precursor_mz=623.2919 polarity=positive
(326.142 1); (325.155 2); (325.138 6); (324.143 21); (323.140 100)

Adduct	[2M+Na]+
Neutral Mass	300.1508
Formula	C14H24N2O3S
Instrument	Bruker timsTOF Pro 2
Collision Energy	60 eV
Ccs	259.9
